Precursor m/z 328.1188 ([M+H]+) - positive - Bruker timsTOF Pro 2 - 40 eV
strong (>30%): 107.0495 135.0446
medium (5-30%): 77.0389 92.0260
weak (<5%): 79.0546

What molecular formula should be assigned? C18H17NO5. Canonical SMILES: C(=O)(c1cccc(OC)c1)N1CC(C(=O)OC)Oc2ccccc21.
